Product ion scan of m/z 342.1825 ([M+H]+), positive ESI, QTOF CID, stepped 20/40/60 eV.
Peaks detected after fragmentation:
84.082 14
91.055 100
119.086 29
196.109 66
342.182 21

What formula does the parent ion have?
C19H24N3O3+
Composition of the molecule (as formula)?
C19H23N3O3
Ring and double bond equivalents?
10
Does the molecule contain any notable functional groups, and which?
amide; benzene ring; piperidine
Structure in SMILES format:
C(CC)(C(=O)N1CCC(NC(=O)c2ccon2)CC1)c1ccccc1
